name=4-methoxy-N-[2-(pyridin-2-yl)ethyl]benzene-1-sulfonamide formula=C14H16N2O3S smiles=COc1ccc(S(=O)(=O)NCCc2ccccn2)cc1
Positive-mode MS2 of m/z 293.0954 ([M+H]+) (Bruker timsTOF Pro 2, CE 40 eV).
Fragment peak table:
77.039 88 C6H5+
78.038 14
92.026 36 C6H4O+
94.065 15 C6H8N+
106.066 55 C7H8N+
107.050 100 C7H7O+
119.061 29 C7H7N2+
121.077 14 C7H9N2+
123.045 61
135.056 14
155.017 11 C7H7O2S+
171.012 26 C7H7O3S+
